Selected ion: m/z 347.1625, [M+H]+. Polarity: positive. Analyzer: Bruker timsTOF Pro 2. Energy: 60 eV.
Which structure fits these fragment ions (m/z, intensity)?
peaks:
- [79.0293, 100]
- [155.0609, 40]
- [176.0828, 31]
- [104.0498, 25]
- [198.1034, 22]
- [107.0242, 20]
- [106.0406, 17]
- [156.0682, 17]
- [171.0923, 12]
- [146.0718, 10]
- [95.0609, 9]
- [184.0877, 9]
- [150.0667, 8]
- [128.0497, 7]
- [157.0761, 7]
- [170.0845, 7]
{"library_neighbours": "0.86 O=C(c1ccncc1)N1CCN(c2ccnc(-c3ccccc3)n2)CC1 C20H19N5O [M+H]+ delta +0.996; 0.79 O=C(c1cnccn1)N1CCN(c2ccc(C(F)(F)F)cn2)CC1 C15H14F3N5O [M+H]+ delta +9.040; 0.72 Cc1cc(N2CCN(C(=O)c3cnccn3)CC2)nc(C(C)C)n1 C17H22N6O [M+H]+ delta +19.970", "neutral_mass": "346.1542", "formula": "C19H18N6O", "smiles": "O=C(c1cnccn1)N1CCN(c2ccnc(-c3ccccc3)n2)CC1", "name": "2-phenyl-4-[4-(pyrazine-2-carbonyl)piperazin-1-yl]pyrimidine"}
